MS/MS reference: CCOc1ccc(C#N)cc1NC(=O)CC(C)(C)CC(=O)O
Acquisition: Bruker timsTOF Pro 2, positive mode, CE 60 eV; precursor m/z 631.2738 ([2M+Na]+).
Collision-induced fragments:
<moz>327.1321 186.0777 185.0697 165.0524 163.1322 162.1273 145.1023 123.0916</moz>
<rel>100 2 33 6 6 5 6 5</rel>
<assignment>"C16H20N2NaO4+" "" "C9H10N2NaO+" "C7H10NaO3+" "" "" "" ""</assignment>
